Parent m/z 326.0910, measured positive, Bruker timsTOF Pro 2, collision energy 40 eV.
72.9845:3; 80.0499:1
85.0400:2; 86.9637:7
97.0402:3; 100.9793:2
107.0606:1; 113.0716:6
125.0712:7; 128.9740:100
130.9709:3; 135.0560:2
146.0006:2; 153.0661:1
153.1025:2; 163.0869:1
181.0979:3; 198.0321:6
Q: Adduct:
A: [M+H]+
Q: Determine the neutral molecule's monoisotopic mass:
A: 325.0829
Q: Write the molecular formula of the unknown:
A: C14H16ClN3O4
Q: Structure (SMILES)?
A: CCn1cc(OC2COCC2NC(=O)c2ccoc2Cl)cn1
